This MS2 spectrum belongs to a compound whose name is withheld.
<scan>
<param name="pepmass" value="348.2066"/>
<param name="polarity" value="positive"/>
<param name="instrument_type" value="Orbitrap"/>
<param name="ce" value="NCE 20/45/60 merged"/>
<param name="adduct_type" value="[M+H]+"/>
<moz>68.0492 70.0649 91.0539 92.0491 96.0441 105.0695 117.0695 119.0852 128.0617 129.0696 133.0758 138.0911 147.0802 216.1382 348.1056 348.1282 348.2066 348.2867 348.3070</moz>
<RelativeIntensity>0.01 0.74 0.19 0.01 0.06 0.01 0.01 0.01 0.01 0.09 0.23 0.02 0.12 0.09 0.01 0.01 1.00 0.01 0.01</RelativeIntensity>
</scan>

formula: C22H25N3O
groups: amide, benzene ring, pyrrolidine, imidazole
smiles: Cc1nc2ccccc2n1C1CCN(C(=O)CCCc2ccccc2)C1
